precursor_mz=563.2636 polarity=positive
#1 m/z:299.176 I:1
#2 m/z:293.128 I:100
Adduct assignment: [2M+Na]+. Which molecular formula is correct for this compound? C16H18N2O2. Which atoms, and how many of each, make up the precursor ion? C32H36N4NaO4+. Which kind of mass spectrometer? Bruker timsTOF Pro 2. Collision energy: 20 eV. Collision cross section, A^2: 235.6.
